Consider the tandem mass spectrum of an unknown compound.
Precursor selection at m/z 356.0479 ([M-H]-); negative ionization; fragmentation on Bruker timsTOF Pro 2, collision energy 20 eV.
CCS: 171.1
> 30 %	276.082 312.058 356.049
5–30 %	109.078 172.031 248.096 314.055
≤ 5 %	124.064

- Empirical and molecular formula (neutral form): C14H16ClN3O4S
- Connectivity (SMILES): Cc1cc(Cl)c(C(=O)O)cc1NS(=O)(=O)c1c[nH]c(C(C)C)n1
